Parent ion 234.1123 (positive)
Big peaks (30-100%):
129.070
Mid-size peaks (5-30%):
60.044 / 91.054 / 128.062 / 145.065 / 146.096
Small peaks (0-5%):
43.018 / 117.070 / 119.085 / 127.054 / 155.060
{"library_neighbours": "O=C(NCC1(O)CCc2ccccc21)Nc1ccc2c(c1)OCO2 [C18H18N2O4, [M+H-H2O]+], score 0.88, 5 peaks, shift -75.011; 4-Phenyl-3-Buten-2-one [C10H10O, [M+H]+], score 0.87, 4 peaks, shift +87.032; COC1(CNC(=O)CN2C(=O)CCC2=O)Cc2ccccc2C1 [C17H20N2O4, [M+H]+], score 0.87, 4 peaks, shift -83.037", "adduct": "[M+H]+", "neutral_mass": "233.1052", "formula": "C13H15NO3", "fragments": "146.096 C10H12N+; 129.070 C10H9+; 128.062 C10H8+; 91.054 C7H7+; 60.044 C2H6NO+", "smiles": "CC(=O)NC1(C(=O)O)CCCc2ccccc21", "instrument": "Orbitrap ID-X", "collision_energy": "NCE 60%"}
